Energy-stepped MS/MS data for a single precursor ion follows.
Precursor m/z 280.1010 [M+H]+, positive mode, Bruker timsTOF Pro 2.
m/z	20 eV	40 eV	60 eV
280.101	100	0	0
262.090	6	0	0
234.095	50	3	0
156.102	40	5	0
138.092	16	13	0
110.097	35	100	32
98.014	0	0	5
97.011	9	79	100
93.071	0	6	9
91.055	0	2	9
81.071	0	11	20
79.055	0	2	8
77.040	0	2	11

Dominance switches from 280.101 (C14H18NO3S+) to 97.011 (C5H5S+) across the collision energy range.
FRAGMENTS: 234.095 C13H16NOS+, 156.102 C8H14NO2+, 138.092 C8H12NO+, 110.097 C7H12N+, 97.011 C5H5S+, 81.071 C6H9+, 77.040 C6H5+
FORMULA: C14H17NO3S
SMILES: O=C(Cc1ccsc1)N1CC2CCCC2(C(=O)O)C1
NAME: rac-(3aR,6aR)-2-[2-(thiophen-3-yl)acetyl]-octahydrocyclopenta[c]pyrrole-3a-carboxylic acid
